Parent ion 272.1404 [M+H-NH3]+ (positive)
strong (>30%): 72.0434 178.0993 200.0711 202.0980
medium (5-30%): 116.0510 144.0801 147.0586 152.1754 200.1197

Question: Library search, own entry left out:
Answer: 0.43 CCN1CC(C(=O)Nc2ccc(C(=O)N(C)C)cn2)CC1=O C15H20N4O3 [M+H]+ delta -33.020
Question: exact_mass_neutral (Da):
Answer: 288.1586
Question: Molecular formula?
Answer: C15H20N4O2
Question: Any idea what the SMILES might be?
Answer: CC(C)C#CC(=O)N1CCCCC1c1[nH]ncc1C(N)=O
Question: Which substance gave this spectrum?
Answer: 5-[1-(4-methylpent-2-ynoyl)piperidin-2-yl]-1H-pyrazole-4-carboxamide
Question: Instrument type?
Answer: Bruker timsTOF Pro 2
Question: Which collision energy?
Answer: 40 eV
